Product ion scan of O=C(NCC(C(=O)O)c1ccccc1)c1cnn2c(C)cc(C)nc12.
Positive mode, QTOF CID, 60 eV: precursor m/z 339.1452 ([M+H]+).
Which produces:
# mz abundance label
78.0349 5
92.0504 3
107.0614 3
119.0614 10
131.0487 3 C9H7O+
146.0724 25 C8H8N3+
147.0687 3 C7H7N4+
174.0670 100 C9H8N3O+
CCS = 176.5
